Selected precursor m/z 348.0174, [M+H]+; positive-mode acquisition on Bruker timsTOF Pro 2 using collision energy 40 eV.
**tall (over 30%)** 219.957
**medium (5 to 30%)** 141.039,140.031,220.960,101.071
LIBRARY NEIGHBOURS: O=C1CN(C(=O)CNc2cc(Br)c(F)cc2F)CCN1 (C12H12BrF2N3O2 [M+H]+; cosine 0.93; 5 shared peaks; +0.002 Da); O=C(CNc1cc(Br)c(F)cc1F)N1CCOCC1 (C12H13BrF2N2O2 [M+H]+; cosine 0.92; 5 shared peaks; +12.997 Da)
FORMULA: C12H12BrF2N3O2
FRAGMENTS: 219.957 C7H5BrF2N+; 141.039 C7H5F2N+; 140.031 C7H4F2N+
SMILES: C1CN(C(=O)CNc2c(F)cc(F)cc2Br)CC(=O)N1
